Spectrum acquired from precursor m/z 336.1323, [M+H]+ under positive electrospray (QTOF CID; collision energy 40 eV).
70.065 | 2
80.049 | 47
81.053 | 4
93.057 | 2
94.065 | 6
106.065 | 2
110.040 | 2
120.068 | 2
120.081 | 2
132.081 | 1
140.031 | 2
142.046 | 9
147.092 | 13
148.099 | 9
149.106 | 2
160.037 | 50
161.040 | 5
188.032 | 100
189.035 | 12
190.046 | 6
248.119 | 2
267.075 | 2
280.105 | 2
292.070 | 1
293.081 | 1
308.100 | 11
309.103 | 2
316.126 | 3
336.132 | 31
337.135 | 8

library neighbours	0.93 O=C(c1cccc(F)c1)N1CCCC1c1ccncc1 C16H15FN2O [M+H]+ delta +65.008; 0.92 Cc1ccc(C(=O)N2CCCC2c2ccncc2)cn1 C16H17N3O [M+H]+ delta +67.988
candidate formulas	C17H16F3N3O (+1.4 ppm), C16H27Cl2NS (+2.7 ppm), C14H23ClFN3OS (+4.7 ppm); 57 CHNOPSFCl formulas within 10 ppm
formula	C17H16F3N3O
fragments	188.032 C8H5F3NO+, 160.037 C7H5F3N+, 80.049 C5H6N+
smiles	c1cc(C2CCCN2C(=O)c2ccc(C(F)(F)F)nc2C)ccn1
name	2-methyl-3-[2-(pyridin-4-yl)pyrrolidine-1-carbonyl]-6-(trifluoromethyl)pyridine
